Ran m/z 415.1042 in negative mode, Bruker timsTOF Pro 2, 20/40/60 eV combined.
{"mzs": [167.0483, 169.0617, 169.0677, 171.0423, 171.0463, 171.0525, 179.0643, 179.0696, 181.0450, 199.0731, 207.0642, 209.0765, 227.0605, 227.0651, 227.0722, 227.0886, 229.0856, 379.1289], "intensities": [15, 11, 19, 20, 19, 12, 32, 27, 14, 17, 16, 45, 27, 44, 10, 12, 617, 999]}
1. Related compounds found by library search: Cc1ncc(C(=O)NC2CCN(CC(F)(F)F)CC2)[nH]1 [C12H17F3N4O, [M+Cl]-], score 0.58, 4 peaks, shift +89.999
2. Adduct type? [M+Cl]-
3. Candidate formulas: C19H19F3N2O3 (+0.1 ppm), C15H25ClN2O7 (-0.6 ppm), C12H26ClFN2O8 (-3.6 ppm), C12H25FO12 (+4.7 ppm); 126 CHNOPSFCl formulas within 10 ppm
4. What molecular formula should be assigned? C19H19F3N2O3
5. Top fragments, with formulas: 379.1289 C19H18F3N2O3-, 229.0856 C12H12F3O-
6. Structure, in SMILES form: COc1ccc(NC(=O)C2(c3cccc(C(F)(F)F)c3)CCOCC2)cn1
